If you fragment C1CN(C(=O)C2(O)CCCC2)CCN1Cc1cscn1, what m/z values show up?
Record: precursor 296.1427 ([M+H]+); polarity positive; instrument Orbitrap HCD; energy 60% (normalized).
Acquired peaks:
STRONG (over 30%): 67.054, 98.006, 184.090
MEDIUM (5 to 30%): 70.995, 85.064, 85.076, 95.049, 116.016
